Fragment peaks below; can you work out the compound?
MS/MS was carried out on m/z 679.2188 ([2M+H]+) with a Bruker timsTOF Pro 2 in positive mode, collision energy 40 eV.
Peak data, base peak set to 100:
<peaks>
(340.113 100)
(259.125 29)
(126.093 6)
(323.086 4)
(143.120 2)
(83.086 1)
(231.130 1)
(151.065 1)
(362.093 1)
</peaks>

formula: C15H18FN3O3S
smiles: CC1(C)NC(=O)CCC1NS(=O)(=O)Cc1ccc(F)cc1C#N
